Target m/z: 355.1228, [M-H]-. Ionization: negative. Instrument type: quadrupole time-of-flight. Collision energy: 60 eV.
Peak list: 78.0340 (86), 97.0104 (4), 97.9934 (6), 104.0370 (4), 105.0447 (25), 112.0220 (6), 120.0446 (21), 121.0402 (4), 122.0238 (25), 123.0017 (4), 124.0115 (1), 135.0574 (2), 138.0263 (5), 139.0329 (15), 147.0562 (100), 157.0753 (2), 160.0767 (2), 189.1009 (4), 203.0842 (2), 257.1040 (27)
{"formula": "C18H20N4O2S", "fragments": "147.0562 C8H7N2O-; 139.0329 C6H7N2S-; 120.0446 C7H6NO-; 105.0447 C6H5N2-; 78.0340 C5H4N-", "smiles": "O=C(Nc1nc(C2CC2)cs1)C1CCCN(C(=O)c2ccncc2)C1"}
